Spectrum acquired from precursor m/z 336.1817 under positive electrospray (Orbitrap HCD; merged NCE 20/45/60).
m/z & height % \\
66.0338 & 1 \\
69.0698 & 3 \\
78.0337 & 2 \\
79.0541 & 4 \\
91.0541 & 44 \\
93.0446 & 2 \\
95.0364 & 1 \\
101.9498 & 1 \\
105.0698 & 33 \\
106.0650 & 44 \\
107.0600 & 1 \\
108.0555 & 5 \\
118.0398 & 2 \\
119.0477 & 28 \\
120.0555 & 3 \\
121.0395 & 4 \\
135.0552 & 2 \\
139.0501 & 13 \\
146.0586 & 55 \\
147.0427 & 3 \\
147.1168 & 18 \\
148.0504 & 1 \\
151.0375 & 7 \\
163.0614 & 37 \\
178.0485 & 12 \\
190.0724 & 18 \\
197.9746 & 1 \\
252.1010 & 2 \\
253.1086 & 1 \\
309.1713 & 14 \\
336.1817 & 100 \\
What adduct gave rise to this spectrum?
[M+H]+
Formulas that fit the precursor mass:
C15H26FNO6 (0.0 ppm), C11H22F5N5O (-0.1 ppm), C19H21N5O (-0.6 ppm), C8H24ClF2N9O (-4.8 ppm); 13 CHNOPSFCl formulas within 5 ppm
Top-ranked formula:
C19H21N5O
Assigned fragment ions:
146.0586 C7H6N4+; 106.0650 C7H8N+; 91.0541 C7H7+
Best-matching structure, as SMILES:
CC(C)(C)C(NC(=O)c1ccnc(-n2cncn2)c1)c1ccccc1
